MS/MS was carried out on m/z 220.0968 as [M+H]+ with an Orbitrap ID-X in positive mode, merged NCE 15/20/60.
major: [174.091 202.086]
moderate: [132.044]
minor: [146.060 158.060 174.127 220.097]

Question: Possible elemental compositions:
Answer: C12H13NO3 (-0.1 ppm), C10H15F2NS (+0.9 ppm), C7H14ClN5O (+3.8 ppm), C6H14N5O2P (+4.6 ppm)
Question: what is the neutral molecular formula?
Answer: C12H13NO3
Question: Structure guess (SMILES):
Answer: O=C(O)CCC1Cc2ccccc2NC1=O
